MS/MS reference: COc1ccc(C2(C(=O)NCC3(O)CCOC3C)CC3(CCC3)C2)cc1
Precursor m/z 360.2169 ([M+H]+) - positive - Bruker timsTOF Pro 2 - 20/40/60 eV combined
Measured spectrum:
77.0390 ... 5 / 91.0547 ... 10 / 97.0652 ... 25 / 121.0650 ... 45 / 129.0698 ... 8 / 133.0651 ... 15 / 144.0572 ... 17 / 145.0644 ... 10 / 147.0806 ... 10 / 158.0727 ... 12 / 159.0807 ... 51 / 173.0965 ... 16 / 201.1278 ... 100 / 246.1492 ... 9 / 342.2068 ... 6 / 360.2172 ... 41
CCS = 191.3
